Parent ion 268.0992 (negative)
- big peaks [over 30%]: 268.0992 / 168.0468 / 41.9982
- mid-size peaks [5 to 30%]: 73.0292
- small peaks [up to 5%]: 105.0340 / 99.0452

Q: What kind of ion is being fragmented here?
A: [M-H]-
Q: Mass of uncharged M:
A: 269.1063
Q: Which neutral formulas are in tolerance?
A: C13H16FNO4 (+0.5 ppm), C10H21Cl2N3O (+1.1 ppm), C10H17F2NO5 (-3.7 ppm), C14H12FN5 (-4.4 ppm); 12 CHNOPSFCl formulas within 5 ppm
Q: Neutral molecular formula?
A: C13H16FNO4
Q: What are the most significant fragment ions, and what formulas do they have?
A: 168.0468 C8H7FNO2-; 73.0292 C3H5O2-; 41.9982 CNO-
Q: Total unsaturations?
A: 6
Q: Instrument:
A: Orbitrap ID-X
Q: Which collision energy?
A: NCE 20/30/60 merged
